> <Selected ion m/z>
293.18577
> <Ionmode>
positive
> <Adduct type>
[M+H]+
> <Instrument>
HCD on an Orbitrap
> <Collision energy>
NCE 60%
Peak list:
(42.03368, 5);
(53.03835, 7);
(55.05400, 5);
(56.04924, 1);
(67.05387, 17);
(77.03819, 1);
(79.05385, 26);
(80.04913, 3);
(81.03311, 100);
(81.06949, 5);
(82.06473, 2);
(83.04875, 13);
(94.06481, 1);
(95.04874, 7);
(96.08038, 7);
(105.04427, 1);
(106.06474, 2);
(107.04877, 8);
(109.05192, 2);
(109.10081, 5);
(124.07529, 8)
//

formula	C16H24N2O3
fragments	124.07529 C7H10NO+; 107.04877 C7H7O+; 95.04874 C6H7O+; 83.04875 C5H7O+; 81.03311 C5H5O+; 79.05385 C6H7+; 67.05387 C5H7+; 53.03835 C4H5+
smiles	c1ccc(C2CC2NC(=O)NCCC2CCCCC2O)o1
name	3-[(1RS&,2RS&)-2-(furan-2-yl)cyclopropyl]-1-{2-[(1RS,2RS)-2-hydroxycyclohexyl]ethyl}urea
